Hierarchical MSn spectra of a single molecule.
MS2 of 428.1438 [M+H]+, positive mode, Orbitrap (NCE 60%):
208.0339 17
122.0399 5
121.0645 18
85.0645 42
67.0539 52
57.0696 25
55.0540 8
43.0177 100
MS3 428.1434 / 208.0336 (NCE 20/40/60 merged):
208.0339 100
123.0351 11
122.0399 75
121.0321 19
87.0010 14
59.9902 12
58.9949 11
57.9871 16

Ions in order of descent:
C22H23FN3O3S+, minus C13H16O3 gives C9H7FN3S+
Formula: C22H22FN3O3S
Structure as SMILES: COc1cccc(C(=O)CSc2nnc(-c3ccc(F)cc3)n2CC2CCCO2)c1
